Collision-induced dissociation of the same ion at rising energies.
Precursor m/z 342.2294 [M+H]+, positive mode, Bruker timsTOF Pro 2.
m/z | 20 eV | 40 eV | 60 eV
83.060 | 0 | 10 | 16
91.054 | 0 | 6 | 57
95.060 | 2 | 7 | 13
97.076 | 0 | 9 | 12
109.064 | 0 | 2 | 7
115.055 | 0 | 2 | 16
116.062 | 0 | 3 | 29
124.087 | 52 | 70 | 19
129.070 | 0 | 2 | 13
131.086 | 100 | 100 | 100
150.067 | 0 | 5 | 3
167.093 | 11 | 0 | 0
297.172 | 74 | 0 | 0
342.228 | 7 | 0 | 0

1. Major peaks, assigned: 297.172 C17H21N4O+; 167.093 C7H11N4O+; 131.086 C10H11+; 129.070 C10H9+; 124.087 C6H10N3+; 116.062 C9H8+; 115.055 C9H7+; 97.076 C5H9N2+
2. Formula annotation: C19H27N5O
3. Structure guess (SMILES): N(CC(c1cnn(C)c1)N(C)C)C(=O)NCc1ccc2c(c1)CCC2
